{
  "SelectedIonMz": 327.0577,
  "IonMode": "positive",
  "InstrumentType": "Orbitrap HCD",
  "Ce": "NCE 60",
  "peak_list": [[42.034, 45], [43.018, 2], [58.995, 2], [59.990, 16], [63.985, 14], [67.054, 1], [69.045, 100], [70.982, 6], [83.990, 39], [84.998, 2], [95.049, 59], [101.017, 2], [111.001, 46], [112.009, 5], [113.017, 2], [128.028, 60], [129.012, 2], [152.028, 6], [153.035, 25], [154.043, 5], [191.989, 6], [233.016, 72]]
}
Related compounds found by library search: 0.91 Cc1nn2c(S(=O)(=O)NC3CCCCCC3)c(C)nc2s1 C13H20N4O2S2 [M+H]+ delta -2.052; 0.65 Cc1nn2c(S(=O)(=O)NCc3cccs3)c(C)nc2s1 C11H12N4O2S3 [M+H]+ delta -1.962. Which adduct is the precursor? [M+H]+. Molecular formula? C12H14N4O3S2. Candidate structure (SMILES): Cc1ccc(CNS(=O)(=O)c2c(C)nc3sc(C)nn23)o1. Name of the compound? 2,6-DIMETHYL-N-[(5-METHYLFURAN-2-YL)METHYL]IMIDAZO[2,1-B][1,3,4]THIADIAZOLE-5-SULFONAMIDE.
